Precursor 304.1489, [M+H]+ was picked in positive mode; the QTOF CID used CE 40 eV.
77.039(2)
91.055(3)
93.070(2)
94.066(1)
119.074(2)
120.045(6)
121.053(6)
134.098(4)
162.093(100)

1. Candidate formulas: C16H21N3OS (+3.6 ppm), C12H21N3O6 (-4.7 ppm), C15H23ClFNO2 (+4.9 ppm); 29 CHNOPSFCl formulas within 10 ppm
2. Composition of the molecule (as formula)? C16H21N3OS
3. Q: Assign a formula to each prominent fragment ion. 162.093 C10H12NO+; 134.098 C9H12N+; 121.053 C7H7NO+; 120.045 C7H6NO+; 91.055 C7H7+
4. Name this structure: 1-cyclopropyl-N-(4-ethyl-5-methyl-1,3-thiazol-2-yl)-2,5-dimethyl-1H-pyrrole-3-carboxamide
5. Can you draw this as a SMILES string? CCc1nc(NC(=O)c2cc(C)n(C3CC3)c2C)sc1C
